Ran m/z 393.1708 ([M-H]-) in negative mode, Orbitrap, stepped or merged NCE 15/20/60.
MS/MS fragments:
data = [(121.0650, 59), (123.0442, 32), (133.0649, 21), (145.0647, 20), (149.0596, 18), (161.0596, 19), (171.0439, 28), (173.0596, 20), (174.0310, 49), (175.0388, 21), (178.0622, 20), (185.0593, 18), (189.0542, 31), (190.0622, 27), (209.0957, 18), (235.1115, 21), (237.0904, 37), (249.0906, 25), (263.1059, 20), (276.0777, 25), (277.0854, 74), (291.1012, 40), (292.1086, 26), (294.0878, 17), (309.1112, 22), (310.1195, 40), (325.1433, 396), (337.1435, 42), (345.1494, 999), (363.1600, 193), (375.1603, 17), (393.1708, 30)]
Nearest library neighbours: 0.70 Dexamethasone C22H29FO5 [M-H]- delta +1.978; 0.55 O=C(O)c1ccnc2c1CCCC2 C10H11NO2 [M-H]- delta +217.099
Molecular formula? C21H27FO6
Note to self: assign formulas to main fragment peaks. 363.1600 C20H24FO5-, 345.1494 C20H22FO4-, 337.1435 C21H21O4-, 325.1433 C20H21O4-, 310.1195 C19H18O4-, 123.0442 C7H7O2-, 121.0650 C8H9O-
Name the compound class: Hydroxysteroids
Connectivity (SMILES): CC12C=CC(=O)C=C1CCC1C3CC(O)C(O)(C(=O)CO)C3(C)CC(O)C12F
Compound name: triamcinolone
